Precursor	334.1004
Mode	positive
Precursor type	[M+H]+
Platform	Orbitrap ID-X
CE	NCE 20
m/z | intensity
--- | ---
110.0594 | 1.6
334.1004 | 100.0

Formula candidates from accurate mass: C19H15N3OS (-1.4 ppm), C10H15N5O8 (+3.2 ppm), C9H24N3O4PS2 (-4.4 ppm); 38 CHNOPSFCl formulas within 5 ppm. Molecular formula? C19H15N3OS. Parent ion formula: C19H16N3OS+. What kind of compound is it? Organoheterocyclic compounds / Thienopyrimidines. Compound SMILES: Cc1ccc(-c2csc3c(=O)n(Cc4ccccn4)cnc23)cc1. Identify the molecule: 7-(4-METHYLPHENYL)-3-[(PYRIDIN-2-YL)METHYL]-3H,4H-THIENO[3,2-D]PYRIMIDIN-4-ONE.
